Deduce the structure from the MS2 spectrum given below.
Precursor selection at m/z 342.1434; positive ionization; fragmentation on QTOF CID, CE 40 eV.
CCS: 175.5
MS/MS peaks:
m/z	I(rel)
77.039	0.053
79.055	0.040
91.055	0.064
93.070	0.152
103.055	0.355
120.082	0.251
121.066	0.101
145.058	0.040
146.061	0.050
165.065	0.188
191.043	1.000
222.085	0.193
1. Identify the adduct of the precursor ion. [M+H]+
2. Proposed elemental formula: C16H18F3N3O2
3. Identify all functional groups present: amide, alcohol, benzene ring, pyrazole, trifluoromethyl
4. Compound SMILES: Cc1nn(CC(F)(F)F)cc1C(=O)N(C)C(CO)c1ccccc1
